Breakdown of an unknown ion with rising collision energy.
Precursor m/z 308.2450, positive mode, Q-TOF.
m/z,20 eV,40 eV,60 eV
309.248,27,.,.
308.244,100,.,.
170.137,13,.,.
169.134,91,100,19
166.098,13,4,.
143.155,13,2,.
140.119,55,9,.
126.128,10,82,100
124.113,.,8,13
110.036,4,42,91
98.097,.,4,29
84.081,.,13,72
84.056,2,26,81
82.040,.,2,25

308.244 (C16H30N5O+) rules the low-energy spectrum, and 126.128 (C8H16N+) rules the high-energy one.
Adduct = [M+H]+
Fragments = 169.134 C9H17N2O+, 166.098 C8H12N3O+, 143.155 C8H19N2+, 140.119 C7H14N3+, 126.128 C8H16N+, 124.113 C8H14N+, 110.036 C4H4N3O+, 98.097 C6H12N+
Formula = C16H29N5O
Smiles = C1(NC(=O)Nc2ccnn2C(C)CC)CCN(CCC)CC1
